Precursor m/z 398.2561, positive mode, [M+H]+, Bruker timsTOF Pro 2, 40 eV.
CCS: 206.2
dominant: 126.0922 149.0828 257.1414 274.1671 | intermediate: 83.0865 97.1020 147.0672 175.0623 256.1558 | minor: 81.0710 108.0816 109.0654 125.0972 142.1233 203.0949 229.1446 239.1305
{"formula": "C22H31N5O2", "smiles": "Cc1n[nH]c2ncc(NC(=O)C3CCC(NC(=O)CC4CCCCC4)CC3)cc12"}
